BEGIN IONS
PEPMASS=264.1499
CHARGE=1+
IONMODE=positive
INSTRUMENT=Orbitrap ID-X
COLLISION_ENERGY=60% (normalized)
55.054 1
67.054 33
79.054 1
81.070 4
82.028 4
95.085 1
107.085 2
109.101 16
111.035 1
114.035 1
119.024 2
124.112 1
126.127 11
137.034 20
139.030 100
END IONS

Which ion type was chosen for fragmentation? [M+H]+. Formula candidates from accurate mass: C17H17N3 (+1.4 ppm), C9H18F5N3 (+2.0 ppm), C14H18FN3O (-2.9 ppm), C7H15F2N9 (+2.9 ppm), C9H21N5O2S (+3.9 ppm). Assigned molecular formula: C14H18FN3O. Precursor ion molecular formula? C14H19FN3O+. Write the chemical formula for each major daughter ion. 139.030 C6H4FN2O+; 126.127 C8H16N+; 109.101 C8H13+; 81.070 C6H9+; 67.054 C5H7+. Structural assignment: O=C(Nc1ccc(F)nc1)N1CC2CCCC(C2)C1.
